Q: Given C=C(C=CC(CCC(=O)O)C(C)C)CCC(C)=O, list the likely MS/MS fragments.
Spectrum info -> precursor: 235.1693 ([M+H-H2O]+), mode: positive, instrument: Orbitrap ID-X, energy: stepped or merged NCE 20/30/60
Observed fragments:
55.0540 57 C4H7+
91.0539 63 C7H7+
105.0696 66 C8H9+
119.0853 74 C9H11+
121.1009 100 C9H13+
175.1481 61 C13H19+
217.1590 55 C15H21O+
235.1696 85 C15H23O2+
